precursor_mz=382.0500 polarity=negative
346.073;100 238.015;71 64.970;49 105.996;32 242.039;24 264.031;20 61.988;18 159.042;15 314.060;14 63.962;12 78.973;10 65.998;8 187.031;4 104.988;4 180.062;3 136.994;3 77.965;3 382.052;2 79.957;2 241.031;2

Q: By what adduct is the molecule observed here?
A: [M+Cl]-
Q: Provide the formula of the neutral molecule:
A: C15H16F3NO3S
Q: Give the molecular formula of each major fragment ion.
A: 346.073 C15H15F3NO3S-, 264.031 C10H9F3NO2S-, 238.015 C8H7F3NO2S-, 105.996 C2H4NO2S-, 64.970 HO2S-
Q: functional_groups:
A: sulfonamide, benzene ring, furan, trifluoromethyl
Q: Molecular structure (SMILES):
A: CC(Cc1ccco1)NS(=O)(=O)Cc1ccc(C(F)(F)F)cc1
Q: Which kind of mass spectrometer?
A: Orbitrap ID-X, MSn scans merged into one pseudo-MS2
Q: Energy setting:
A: stepped or merged NCE 15/20/40/60
